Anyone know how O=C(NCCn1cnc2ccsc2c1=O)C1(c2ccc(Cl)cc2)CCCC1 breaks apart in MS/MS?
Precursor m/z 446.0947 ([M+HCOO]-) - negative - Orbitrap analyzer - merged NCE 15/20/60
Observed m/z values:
m/z (Th) | Rel. Int. | label
:--- | :--- | :---
44.998 | 131 | 
150.996 | 1000 | C8H4ClO-
400.089 | 506 | C20H19ClN3O2S-
